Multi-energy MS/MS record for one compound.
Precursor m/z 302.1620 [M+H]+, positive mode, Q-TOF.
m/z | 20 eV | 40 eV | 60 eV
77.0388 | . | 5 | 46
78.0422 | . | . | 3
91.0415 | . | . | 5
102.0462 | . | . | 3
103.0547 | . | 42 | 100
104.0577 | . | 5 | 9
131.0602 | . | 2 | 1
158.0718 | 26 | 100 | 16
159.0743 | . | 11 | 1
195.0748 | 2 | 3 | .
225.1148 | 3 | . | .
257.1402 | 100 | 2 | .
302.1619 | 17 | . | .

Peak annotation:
257.1402 C14H17N4O+, 158.0718 C9H8N3+, 77.0388 C6H5+
Predicted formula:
C15H19N5O2
Connectivity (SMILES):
COC1CC(C(N)=O)N(Cc2cnn(-c3ccccc3)n2)C1
